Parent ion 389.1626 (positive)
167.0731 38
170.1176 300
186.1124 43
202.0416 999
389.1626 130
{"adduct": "[M+H]+", "neutral_mass": "388.1554", "candidate_formulas": "C21H25ClN2O3 (-0.1 ppm), C20H17FN8 (-1.8 ppm), C17H23F3N4OS (+2.2 ppm), C14H22ClFN8O2 (+3.9 ppm); 53 CHNOPSFCl formulas within 5 ppm", "formula": "C21H25ClN2O3", "name": "Bepotastine", "smiles": "O=C(O)CCCN1CCC(OC(c2ccc(Cl)cc2)c2ccccn2)CC1", "instrument": "Orbitrap ID-X", "collision_energy": "NCE 20"}
